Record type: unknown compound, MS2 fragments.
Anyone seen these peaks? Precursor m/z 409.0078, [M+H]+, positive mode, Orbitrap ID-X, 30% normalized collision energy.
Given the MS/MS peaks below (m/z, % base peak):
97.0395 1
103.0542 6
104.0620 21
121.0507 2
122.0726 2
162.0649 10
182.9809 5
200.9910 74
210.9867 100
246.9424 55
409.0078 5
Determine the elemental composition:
C14H13BrN6O2S
Please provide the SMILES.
CCc1cc(S(=O)(=O)Nc2ncnn2-c2ncccn2)ccc1Br
